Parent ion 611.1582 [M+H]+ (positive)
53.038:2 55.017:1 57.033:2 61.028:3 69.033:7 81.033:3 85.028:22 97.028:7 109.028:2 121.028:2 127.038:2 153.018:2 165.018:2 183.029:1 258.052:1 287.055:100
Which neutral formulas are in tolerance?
C15H30F4N6O13S (-3.0 ppm), C46H20F2 (-3.9 ppm), C27H30O16 (-4.0 ppm), C25H20F2N10O7 (+4.1 ppm); 506 CHNOPSFCl formulas within 5 ppm
What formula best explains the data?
C27H30O16
Are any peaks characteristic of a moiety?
153.018 = flavonoid A-ring RDA ion (1,3A+)
Can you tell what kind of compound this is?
Phenylpropanoids and polyketides > Flavonoids
What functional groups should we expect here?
phenol; alcohol; glycoside; benzene ring
Putative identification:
Kaempferol 3-O-gentiobioside
Proposed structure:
O=c1c(OC2OC(COC3OC(CO)C(O)C(O)C3O)C(O)C(O)C2O)c(-c2ccc(O)cc2)oc2cc(O)cc(O)c12
Reported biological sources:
Senna alata, Tribulus terrestris and 6 more
MS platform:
Orbitrap ID-X
Which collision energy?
NCE 60
